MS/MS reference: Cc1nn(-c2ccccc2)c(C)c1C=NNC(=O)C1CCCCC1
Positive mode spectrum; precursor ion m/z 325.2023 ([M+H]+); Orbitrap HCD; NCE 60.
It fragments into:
- high [>30%]: 118.0649	173.1074 [C11H13N2+]	198.1024 [C12H12N3+]
- mid [5-30%]: 55.0541 [C4H7+]	77.0384 [C6H5+]	83.0853 [C6H11+]	95.0489 [C6H7O+]	128.1068 [C7H14NO+]	130.0650	142.0524	157.0759 [C10H9N2+]	215.1293 [C12H15N4+]
- low [<5%]: 93.0697 [C7H9+]	105.0445 [C6H5N2+]	117.0571	156.0678 [C10H8N2+]	158.0837 [C10H10N2+]	171.0916 [C11H11N2+]	183.0790 [C11H9N3+]	184.0872 [C11H10N3+]
